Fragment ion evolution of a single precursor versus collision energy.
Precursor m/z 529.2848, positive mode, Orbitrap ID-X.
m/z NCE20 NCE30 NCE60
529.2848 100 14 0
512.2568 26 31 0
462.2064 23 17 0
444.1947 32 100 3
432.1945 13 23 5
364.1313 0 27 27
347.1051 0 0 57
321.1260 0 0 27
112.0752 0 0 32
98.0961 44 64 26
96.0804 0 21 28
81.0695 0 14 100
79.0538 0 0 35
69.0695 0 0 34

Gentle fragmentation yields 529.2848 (C29H34FN8O+) as the main ion, while stronger fragmentation makes 81.0695 (C6H9+) the main ion.
Question: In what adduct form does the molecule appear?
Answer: [M+H]+
Question: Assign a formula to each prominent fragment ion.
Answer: 512.2568 C29H31FN7O+; 444.1947 C24H23FN7O+; 432.1945 C23H23FN7O+; 347.1051 C18H12FN6O+; 321.1260 C17H14FN6+; 112.0752 C6H10NO+; 98.0961 C6H12N+; 96.0804 C6H10N+
Question: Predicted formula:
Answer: C29H33FN8O
Question: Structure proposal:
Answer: NC1CCC(Nc2nc(Nc3ccc(C(=O)N4CCCCC4)cc3)c3ncn(-c4cccc(F)c4)c3n2)CC1
Question: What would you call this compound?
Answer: Purfalcamine
